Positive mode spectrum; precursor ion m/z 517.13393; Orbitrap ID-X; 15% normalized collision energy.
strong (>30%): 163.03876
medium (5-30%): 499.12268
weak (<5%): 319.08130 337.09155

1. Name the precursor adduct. [M+H]+
2. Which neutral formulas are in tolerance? C25H24O12 (-0.2 ppm), C21H26ClF5N2O3S (-1.2 ppm), C18H20F3N8O5P (+3.9 ppm); 286 CHNOPSFCl formulas within 5 ppm
3. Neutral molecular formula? C25H24O12
4. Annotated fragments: 499.12268 C25H23O11+, 163.03876 C9H7O3+
5. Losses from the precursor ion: H2O (water) to 499.12268
6. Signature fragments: 163.03876 = caffeoyl acylium
7. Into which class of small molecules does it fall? Organooxygen compounds
8. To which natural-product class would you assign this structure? Shikimates and Phenylpropanoids; Phenylpropanoids (C6-C3)
9. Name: 1,4-Dicaffeoylquinic acid
10. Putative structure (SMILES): C(=O)(O)C1(OC(=O)C=Cc2ccc(O)c(O)c2)CC(O)C(OC(=O)C=Cc2ccc(O)c(O)c2)C(O)C1
11. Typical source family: Asteraceae
